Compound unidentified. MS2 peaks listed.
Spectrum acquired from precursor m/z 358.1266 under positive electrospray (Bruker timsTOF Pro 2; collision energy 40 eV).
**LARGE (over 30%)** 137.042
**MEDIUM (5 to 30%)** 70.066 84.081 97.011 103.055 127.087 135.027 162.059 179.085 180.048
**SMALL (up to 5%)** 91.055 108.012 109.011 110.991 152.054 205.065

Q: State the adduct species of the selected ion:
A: [M+H]+
Q: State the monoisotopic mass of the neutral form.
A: 357.1181
Q: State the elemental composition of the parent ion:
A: C15H24N3O3S2+
Q: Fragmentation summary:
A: 180.048 C9H10NOS+; 162.059 C6H12NO2S+; 137.042 C8H9S+; 135.027 C8H7S+; 127.087 C6H11N2O+; 97.011 C5H5S+; 84.081 C5H10N+; 70.066 C4H8N+
Q: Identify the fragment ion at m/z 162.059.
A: C6H12NO2S+
Q: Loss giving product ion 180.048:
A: C6H14N2O2S
Q: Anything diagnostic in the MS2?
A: 70.066 = pyrrolinium (proline/pyrrolidine immonium)
Q: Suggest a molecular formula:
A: C15H23N3O3S2
Q: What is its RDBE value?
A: 6
Q: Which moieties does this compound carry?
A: sulfonamide; urea; pyrrolidine; thiophene
Q: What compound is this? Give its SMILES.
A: CS(=O)(=O)N1CCCC1CNC(=O)N1CCCC1c1cccs1
